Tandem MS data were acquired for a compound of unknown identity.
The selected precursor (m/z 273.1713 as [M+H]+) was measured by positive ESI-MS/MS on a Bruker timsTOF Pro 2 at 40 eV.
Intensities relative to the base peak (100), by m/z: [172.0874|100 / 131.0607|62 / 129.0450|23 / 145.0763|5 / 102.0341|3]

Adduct [M+H]+ -> M = 273.1713 - 1.0073 = 272.1640 Da
With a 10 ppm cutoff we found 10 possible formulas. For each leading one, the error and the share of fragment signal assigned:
C15H20N4O +1.1 ppm, 100%
C15H28S2 +2.9 ppm, 0%
C8H17FN10 +6.8 ppm, 54%
Preferred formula C15H20N4O -- +1.1 ppm, RDBE 8, strongest fragment support.
Product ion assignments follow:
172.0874 C10H10N3+, loss of C5H11NO
131.0607 C8H7N2+, loss of C7H14N2O
129.0450 C8H5N2+, loss of C7H16N2O
All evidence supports C15H20N4O with the connectivity c12ccccc1nc(N(C)CC(=O)NC(C)(C)C)cn2.
